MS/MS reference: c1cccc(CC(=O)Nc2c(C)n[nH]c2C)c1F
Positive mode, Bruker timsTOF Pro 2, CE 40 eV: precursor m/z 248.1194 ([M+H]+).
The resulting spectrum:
83.0302 5
95.0614 31
109.0458 100
112.0877 3
CCS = 159.5
